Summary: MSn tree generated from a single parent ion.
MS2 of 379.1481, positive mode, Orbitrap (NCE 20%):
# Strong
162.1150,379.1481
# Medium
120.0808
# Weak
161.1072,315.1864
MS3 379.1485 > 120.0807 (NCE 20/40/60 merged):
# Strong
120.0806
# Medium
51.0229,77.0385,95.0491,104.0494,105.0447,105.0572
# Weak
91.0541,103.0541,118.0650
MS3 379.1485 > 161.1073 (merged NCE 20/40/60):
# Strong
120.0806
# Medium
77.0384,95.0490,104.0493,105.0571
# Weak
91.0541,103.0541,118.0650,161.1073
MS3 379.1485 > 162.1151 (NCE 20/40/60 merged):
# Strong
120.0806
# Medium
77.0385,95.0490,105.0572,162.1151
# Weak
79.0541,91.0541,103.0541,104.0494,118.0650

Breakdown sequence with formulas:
C19H24FN2O3S+ -(C11H14FNO3S)-> C8H10N+
C19H24FN2O3S+ -(C9H11FO3S)-> C10H13N2+
C19H24FN2O3S+ -(C9H10FO3S)-> C10H14N2+
adduct	[M+H]+
formula	C19H23FN2O3S
smiles	O=S(=O)(CCCOc1ccc(F)cc1)N1CCN(c2ccccc2)CC1
